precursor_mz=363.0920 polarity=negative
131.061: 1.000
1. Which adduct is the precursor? [M-H]-
2. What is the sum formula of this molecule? C19H16N4O2S
3. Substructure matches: thioether, benzene ring
4. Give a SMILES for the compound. c1(CSc2nnnn2-c2ccc(C)cc2)cc(=O)oc2cc(C)ccc12
5. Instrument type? Orbitrap ID-X
6. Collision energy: 15% (normalized)
